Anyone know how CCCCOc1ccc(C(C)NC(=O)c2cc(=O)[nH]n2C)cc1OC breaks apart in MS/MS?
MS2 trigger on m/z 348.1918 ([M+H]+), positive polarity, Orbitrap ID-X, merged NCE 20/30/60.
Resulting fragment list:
(142.0610, 100) <C5H8N3O2+>
(99.0551, 51) <C4H7N2O+>
(151.0753, 36) <C9H11O2+>
(91.0540, 20) <C7H7+>
(119.0490, 12) <C8H7O+>
(348.1901, 12) <C18H26N3O4+>
(207.1385, 9) <C13H19O2+>
(136.0508, 6) <C6H6N3O+>
